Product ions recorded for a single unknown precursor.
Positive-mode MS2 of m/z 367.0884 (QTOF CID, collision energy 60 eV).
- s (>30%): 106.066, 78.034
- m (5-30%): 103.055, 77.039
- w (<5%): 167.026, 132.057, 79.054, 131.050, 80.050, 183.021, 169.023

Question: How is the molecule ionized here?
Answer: [M+H]+
Question: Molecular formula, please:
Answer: C17H19ClN2O3S
Question: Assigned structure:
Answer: c1c(S(=O)(=O)N(C)C(C)c2ccccn2)cc(Cl)c2c1CC(C)O2
